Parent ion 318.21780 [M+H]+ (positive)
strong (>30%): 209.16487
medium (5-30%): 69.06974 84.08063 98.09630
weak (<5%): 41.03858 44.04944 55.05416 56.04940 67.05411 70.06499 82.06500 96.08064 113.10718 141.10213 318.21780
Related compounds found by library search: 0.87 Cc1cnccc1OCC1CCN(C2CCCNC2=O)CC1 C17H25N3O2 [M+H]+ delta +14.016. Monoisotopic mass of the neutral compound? 317.2103. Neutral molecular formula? C18H27N3O2. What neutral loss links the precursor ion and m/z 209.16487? C6H7NO. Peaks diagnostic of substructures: 84.08063 = tetrahydropyridinium (piperidine type). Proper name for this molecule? 3-(4-{[(3-methylpyridin-2-yl)oxy]methyl}piperidin-1-yl)azepan-2-one. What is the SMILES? O=C1NCCCCC1N1CCC(COc2ncccc2C)CC1. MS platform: Orbitrap ID-X, MSn scans merged into one pseudo-MS2. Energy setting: merged NCE 15/20/40/60.
